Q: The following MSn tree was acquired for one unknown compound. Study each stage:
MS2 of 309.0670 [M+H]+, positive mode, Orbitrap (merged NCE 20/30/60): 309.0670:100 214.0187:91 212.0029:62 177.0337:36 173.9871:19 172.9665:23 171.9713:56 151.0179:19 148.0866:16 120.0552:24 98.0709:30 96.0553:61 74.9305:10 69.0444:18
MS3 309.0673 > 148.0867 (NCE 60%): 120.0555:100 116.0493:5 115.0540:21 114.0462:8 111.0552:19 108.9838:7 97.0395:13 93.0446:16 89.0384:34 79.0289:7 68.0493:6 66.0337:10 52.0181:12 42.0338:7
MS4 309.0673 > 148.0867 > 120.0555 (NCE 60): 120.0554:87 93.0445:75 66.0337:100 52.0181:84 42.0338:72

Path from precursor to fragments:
C14H15Cl2N4+ -(C6H5Cl2N)-> C8H10N3+ -(C2H4)-> C6H6N3+
Formula: C14H14Cl2N4
Smiles: Clc1ccc(N2CCC(Nc3cnccn3)C2)cc1Cl
